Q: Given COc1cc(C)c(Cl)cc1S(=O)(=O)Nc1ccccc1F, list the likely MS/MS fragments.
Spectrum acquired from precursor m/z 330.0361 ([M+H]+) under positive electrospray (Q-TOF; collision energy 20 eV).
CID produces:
Peak m/z  Height
91.055    8
110.041   12
111.049   12
119.050   3
125.016   11
126.036   2
127.032   17
143.026   2
155.027   14
171.021   26
174.002   13
218.988   100
Collision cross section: 181.6
